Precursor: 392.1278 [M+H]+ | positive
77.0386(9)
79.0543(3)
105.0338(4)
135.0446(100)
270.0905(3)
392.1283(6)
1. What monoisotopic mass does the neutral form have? 391.1202
2. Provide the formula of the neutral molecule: C18H21N3O5S
3. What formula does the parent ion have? C18H22N3O5S+
4. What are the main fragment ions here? 270.0905 C11H16N3O3S+; 135.0446 C8H7O2+; 105.0338 C7H5O+; 79.0543 C6H7+; 77.0386 C6H5+
5. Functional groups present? sulfonamide, urea, benzene ring
6. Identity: 3-[(1,3-dioxaindan-5-yl)methyl]-3-methyl-1-{[4-(methylsulfamoyl)phenyl]methyl}urea
7. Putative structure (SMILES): N(C)(Cc1ccc2c(c1)OCO2)C(=O)NCc1ccc(S(=O)(=O)NC)cc1
8. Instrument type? Bruker timsTOF Pro 2
9. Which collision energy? 20/40/60 eV combined
10. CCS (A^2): 187.5
